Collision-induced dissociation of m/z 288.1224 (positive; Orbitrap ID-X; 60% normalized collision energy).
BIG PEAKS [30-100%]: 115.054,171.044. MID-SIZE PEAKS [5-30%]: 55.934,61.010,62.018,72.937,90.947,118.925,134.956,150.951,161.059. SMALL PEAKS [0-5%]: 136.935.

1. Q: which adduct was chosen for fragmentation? [M+H]+
2. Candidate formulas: C16H17NO4 (-2.2 ppm), C9H14FN7O3 (+3.2 ppm), C8H19ClFN5O3 (-3.2 ppm), C6H19Cl2N9 (+3.7 ppm), C9H17N7O2S (-4.6 ppm); 15 CHNOPSFCl formulas within 5 ppm
3. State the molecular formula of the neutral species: C16H17NO4
